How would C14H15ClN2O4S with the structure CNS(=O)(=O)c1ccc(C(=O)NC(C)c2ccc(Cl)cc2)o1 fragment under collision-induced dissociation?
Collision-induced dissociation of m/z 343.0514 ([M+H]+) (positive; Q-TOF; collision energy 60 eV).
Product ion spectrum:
139.032 (174), 103.055 (999), 102.047 (32), 98.025 (45), 77.039 (404), 70.028 (24)
CCS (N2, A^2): 181.8
